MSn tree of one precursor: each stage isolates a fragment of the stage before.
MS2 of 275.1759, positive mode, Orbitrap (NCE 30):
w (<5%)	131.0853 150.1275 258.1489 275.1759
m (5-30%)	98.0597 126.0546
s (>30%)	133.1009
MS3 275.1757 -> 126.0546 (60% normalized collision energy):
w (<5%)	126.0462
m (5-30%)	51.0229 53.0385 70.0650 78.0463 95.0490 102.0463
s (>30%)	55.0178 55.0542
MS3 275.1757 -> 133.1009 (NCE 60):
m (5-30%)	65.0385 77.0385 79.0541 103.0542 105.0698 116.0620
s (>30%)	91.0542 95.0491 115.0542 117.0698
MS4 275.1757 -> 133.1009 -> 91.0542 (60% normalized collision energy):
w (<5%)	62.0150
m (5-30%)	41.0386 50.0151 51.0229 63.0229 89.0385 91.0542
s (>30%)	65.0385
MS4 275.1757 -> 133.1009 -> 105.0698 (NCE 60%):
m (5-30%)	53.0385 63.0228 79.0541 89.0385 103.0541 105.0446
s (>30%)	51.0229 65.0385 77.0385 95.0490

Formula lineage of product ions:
C16H23N2O2+ -(C10H15N)-> C6H8NO2+
C16H23N2O2+ -(C6H10N2O2)-> C10H13+ -(C3H6)-> C7H7+
C16H23N2O2+ -(C6H10N2O2)-> C10H13+ -(C2H4)-> C8H9+
{"adduct": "[M+H]+", "formula": "C16H22N2O2", "smiles": "Cc1cccc(C)c1CCNC(=O)C1CCNC(=O)C1"}
